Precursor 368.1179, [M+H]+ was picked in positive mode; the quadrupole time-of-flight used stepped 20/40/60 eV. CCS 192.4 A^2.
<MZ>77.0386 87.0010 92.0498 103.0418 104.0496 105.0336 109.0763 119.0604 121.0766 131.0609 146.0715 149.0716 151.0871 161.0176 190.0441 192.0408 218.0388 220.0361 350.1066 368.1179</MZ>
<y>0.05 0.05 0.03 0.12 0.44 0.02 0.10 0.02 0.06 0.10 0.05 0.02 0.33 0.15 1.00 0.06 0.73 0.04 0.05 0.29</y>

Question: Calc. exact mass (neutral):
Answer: 367.1103
Question: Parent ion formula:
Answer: C18H18N5O2S+
Question: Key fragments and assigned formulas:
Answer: 218.0388 C10H8N3OS+; 190.0441 C9H8N3S+; 161.0176 C8H5N2S+; 151.0871 C8H11N2O+; 104.0496 C7H6N+
Question: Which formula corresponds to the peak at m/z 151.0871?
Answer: C8H11N2O+
Question: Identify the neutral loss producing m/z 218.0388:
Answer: C8H10N2O
Question: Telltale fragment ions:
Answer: 77.0386 = phenyl
Question: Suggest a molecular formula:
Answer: C18H17N5O2S
Question: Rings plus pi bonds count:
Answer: 13
Question: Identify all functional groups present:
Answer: amide, thioether, benzene ring
Question: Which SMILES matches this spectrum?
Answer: CC(=O)Nc1ccc(NC(=O)CSc2nnc(-c3ccccc3)[nH]2)cc1
